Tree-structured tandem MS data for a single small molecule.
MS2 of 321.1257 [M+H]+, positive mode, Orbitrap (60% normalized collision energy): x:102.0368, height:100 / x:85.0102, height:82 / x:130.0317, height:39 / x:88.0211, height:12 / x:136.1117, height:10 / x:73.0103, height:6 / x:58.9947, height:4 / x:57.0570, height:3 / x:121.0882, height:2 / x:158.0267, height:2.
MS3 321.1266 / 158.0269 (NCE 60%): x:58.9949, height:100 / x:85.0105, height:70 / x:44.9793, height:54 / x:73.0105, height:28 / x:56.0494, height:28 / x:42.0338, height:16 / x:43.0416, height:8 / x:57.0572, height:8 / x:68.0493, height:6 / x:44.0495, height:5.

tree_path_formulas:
C16H21N2O3S+, minus C10H13NO gives C6H8NO2S+
{"formula": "C16H20N2O3S", "smiles": "Cc1cc(C)c(NC(=O)CN2C(=O)CSC(C)C2=O)c(C)c1"}
